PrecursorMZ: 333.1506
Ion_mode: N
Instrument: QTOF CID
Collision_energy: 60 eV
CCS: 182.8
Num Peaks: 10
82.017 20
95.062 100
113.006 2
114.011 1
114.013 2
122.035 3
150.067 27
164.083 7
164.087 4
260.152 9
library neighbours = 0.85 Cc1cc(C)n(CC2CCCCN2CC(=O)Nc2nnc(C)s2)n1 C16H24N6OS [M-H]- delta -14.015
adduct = [M-H]-
candidate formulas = C15H22N6OS (+0.9 ppm), C9H25Cl2FN8 (+4.6 ppm), C14H26N2O5S (+4.9 ppm); 43 CHNOPSFCl formulas within 10 ppm
formula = C15H22N6OS
smiles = Cc1cc(C)n(CC2CCCN2CC(=O)Nc2nnc(C)s2)n1
name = 2-{2-[(3,5-dimethyl-1H-pyrazol-1-yl)methyl]pyrrolidin-1-yl}-N-(5-methyl-1,3,4-thiadiazol-2-yl)acetamide
